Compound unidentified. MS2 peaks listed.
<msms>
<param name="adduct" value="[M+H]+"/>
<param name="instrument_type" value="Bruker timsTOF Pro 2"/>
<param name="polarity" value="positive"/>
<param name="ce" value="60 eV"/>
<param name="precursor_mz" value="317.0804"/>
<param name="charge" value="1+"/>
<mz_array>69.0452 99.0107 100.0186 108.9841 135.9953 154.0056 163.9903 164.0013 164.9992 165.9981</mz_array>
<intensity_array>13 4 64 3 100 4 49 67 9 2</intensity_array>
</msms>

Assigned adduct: [M+H]+. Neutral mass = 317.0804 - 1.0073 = 316.0731 Da.
Formula: C15H13ClN4O2, +1.3 ppm, RDBE 11 (one of 78 candidates at 10 ppm).
Fragments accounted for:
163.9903 C8H3ClNO+, loss of C7H11N3O
135.9953 C7H3ClN+, loss of C8H11N3O2
100.0186 C7H2N+, loss of C8H12ClN3O2
99.0107 C7HN+, loss of C8H13ClN3O2
69.0452 C3H5N2+, loss of C12H9ClN2O2
Correct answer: N#Cc1ccc(Cl)c(C(=O)NC2CC(O)C2n2cccn2)c1 with formula C15H13ClN4O2
Heads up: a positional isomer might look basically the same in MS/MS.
